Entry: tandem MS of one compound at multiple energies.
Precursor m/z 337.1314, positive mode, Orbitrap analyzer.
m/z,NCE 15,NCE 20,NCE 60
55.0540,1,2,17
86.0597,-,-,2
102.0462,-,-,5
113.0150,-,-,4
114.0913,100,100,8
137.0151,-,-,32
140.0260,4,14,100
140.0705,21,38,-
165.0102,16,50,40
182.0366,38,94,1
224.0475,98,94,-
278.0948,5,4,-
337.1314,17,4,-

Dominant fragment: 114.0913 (C6H12NO+) at low energy, 140.0260 (C7H7ClN+) at high energy.
{"adduct": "[M+H]+", "fragments": "224.0475 C11H11ClNO2+; 182.0366 C9H9ClNO+; 165.0102 C9H6ClO+; 140.0705 C7H10NO2+; 140.0260 C7H7ClN+; 137.0151 C8H6Cl+; 114.0913 C6H12NO+; 55.0540 C4H7+", "formula": "C17H21ClN2O3", "smiles": "CC(=O)NC(CC(=O)N1CCOCC12CC2)c1ccc(Cl)cc1"}
